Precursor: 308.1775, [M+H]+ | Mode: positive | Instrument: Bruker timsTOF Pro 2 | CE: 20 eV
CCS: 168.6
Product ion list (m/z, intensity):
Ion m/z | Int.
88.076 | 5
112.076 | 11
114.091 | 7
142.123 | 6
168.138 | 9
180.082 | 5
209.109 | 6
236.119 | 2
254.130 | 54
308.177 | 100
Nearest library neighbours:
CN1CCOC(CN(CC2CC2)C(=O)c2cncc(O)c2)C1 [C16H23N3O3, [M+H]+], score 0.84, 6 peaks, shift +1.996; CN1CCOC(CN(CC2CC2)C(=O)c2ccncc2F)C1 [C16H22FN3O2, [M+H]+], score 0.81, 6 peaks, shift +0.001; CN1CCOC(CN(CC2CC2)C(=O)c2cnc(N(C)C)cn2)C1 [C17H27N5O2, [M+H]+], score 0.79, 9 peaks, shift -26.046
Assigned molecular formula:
C16H22FN3O2
Top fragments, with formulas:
254.130 C12H17FN3O2+; 168.138 C10H18NO+; 112.076 C6H10NO+
Anyone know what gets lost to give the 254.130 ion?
C4H6
Functional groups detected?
amide; tertiary amine; pyridine; morpholine; aryl fluoride
Canonical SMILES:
C(=O)(c1ccc(F)cn1)N(CC1CC1)CC1CN(C)CCO1
